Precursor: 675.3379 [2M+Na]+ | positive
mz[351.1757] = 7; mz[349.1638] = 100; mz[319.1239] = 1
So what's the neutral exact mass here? 326.1743. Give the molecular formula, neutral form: C18H22N4O2. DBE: 10. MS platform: Bruker timsTOF Pro 2. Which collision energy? 40 eV. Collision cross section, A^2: 252.3.
